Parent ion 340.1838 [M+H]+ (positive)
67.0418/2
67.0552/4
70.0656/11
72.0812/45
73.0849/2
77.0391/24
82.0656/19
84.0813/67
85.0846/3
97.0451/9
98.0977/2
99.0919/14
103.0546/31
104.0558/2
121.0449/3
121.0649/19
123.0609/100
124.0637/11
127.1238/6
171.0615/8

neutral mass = 339.1758
formula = C17H23F2N3O2
diagnostic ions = 84.0813 = tetrahydropyridinium (piperidine type), 77.0391 = phenyl
groups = tertiary amine; urea; benzene ring; piperidine
smiles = Cc1ccc(OC(F)F)c(CNC(=O)N2CCN3CCC2CC3)c1
instrument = Bruker timsTOF Pro 2
collision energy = 60 eV
ccs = 180.9
